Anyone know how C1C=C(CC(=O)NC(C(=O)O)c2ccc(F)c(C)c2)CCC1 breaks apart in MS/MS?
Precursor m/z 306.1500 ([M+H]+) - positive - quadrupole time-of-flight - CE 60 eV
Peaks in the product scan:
|| m/z || norm. int. % || assignment ||
|| 77.0396 || 4 ||  ||
|| 79.0550 || 5 ||  ||
|| 80.0625 || 2 || C6H8+ ||
|| 81.0707 || 2 || C6H9+ ||
|| 83.0301 || 2 ||  ||
|| 91.0552 || 17 ||  ||
|| 93.0711 || 8 ||  ||
|| 95.0299 || 16 || C6H4F+ ||
|| 95.0864 || 48 || C7H11+ ||
|| 96.0373 || 6 || C6H5F+ ||
|| 109.0456 || 100 || C7H6F+ ||
|| 111.0611 || 96 || C7H8F+ ||
|| 121.0454 || 2 || C8H6F+ ||
|| 138.0723 || 10 || C8H9FN+ ||
|| 139.0565 || 18 || C8H8FO+ ||
